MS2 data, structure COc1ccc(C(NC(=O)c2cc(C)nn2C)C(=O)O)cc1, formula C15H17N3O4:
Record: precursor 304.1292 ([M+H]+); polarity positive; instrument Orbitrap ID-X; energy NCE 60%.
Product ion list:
m/z (Th)	Relative intensity	label
56.0493	153
94.0411	125
97.0758	999	C5H9N2+
109.0646	342	C7H9O+
123.0551	172	C6H7N2O+
137.0596	222	C8H9O2+
140.0818	262	C6H10N3O+
162.0550	284	C9H8NO2+
